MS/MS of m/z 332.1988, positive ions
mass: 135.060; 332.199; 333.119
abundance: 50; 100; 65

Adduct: [M+Na]+
Candidate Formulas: C13H29ClFN5 (+0.1 ppm), C21H27NO (+1.0 ppm), C11H25F2N7O (+2.3 ppm), C11H28FN7S (-4.9 ppm); 6 CHNOPSFCl formulas within 5 ppm
Formula: C21H27NO
Rdbe: 9
Instrument: Orbitrap ID-X
Collision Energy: merged NCE 20/45/60
